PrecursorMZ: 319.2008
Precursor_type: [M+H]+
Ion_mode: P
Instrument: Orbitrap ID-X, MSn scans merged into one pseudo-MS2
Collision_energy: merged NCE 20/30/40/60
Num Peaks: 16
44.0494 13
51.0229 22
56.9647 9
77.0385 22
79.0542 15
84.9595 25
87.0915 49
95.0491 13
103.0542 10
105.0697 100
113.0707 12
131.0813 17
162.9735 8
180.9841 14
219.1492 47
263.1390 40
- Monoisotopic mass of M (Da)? 318.1943
- Possible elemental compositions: C8H24F2N8O3 (-1.3 ppm), C16H28F2N2S (-1.9 ppm), C18H26N2O3 (-2.6 ppm), C18H29ClF2 (+2.9 ppm); 9 CHNOPSFCl formulas within 5 ppm
- Based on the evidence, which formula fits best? C18H26N2O3
- Precursor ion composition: C18H27N2O3+
- Major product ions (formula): 263.1390 C14H19N2O3+; 219.1492 C13H19N2O+; 131.0813 C5H11N2O2+; 105.0697 C8H9+; 87.0915 C4H11N2+; 79.0542 C6H7+; 77.0385 C6H5+; 51.0229 C4H3+
- Which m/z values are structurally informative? 77.0385 = phenyl
- Give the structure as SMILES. CC(C(=O)N1CCN(C(=O)OC(C)(C)C)CC1)c1ccccc1
